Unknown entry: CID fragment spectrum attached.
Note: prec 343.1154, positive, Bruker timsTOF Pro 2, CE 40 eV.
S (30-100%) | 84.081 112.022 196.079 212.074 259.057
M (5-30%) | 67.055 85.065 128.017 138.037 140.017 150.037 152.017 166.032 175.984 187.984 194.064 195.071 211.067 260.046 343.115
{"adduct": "[M+H]+", "formula": "C15H22N2O3S2", "groups": "sulfonamide, thioether, pyridine, piperidine", "smiles": "O=S(=O)(c1ccc(SCC2CCCO2)nc1)N1CCCCC1"}
